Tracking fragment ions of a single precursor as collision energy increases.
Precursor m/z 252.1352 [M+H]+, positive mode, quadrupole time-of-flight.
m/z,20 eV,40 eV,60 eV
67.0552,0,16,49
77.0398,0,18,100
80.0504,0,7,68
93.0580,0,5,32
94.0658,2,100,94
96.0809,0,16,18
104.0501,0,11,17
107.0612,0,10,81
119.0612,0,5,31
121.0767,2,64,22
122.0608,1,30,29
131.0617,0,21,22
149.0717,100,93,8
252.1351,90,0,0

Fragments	149.0717 C8H9N2O+, 131.0617 C8H7N2+, 121.0767 C7H9N2+, 119.0612 C7H7N2+, 107.0612 C6H7N2+, 104.0501 C7H6N+
Formula	C12H17N3O3
Smiles	CC(C)c1ncncc1C(=O)N(C)C(C)C(=O)O
